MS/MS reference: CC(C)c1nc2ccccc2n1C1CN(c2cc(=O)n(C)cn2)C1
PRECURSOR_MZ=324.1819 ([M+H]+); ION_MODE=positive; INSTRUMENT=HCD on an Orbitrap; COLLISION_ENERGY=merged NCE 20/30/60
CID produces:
[164.082/100  324.182/97  109.039/27  42.034/22  56.049/7  187.123/6  123.055/6  44.049/5  71.060/4  94.028/3  136.050/3]
